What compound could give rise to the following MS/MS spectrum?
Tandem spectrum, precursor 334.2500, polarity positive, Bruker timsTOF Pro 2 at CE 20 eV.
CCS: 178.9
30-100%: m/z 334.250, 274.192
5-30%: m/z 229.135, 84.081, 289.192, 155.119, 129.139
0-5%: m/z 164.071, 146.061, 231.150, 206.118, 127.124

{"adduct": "[M+H]+", "formula": "C19H31N3O2", "smiles": "CC(C)OCc1ccccc1CNC(=O)N1CCCC(N(C)C)C1"}
